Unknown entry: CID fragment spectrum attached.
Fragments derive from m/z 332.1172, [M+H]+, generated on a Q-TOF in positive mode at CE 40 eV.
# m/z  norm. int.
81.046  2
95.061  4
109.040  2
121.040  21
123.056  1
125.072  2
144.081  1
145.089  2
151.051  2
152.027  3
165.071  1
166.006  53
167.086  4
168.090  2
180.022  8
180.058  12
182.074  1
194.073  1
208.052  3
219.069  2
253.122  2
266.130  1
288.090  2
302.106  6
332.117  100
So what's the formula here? C17H18ClN3O2. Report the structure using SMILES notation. O=C(c1cnc2n1CCOC2)N1CCCCc2cc(Cl)ccc21. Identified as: 7-chloro-1-{5H,6H,8H-imidazo[2,1-c][1,4]oxazine-3-carbonyl}-2,3,4,5-tetrahydro-1H-1-benzazepine.
